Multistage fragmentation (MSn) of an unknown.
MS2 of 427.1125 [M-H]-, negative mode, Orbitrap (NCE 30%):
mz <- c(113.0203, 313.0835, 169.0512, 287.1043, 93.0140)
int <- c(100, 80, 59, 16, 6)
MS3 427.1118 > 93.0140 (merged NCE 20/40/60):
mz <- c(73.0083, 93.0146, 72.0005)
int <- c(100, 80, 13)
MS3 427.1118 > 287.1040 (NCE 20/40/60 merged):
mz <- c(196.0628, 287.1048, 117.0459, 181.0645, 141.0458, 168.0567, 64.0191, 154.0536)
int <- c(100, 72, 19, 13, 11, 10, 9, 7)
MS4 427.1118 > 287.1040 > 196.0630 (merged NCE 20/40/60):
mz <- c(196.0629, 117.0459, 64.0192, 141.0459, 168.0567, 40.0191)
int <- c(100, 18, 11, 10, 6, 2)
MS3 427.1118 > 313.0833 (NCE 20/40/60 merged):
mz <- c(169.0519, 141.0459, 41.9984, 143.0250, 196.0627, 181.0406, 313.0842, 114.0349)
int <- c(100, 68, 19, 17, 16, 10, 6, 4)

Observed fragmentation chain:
C23H13F2N6O- -(C17H11FN6O)-> C6H2F-
C23H13F2N6O- -(C7H2F2O)-> C16H11N6- -(C6H5N)-> C10H6N5-
1. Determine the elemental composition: C23H14F2N6O
2. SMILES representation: O=C(Nc1cccc(-c2ccc3nnc(-c4ccncc4)n3n2)c1)c1c(F)cccc1F
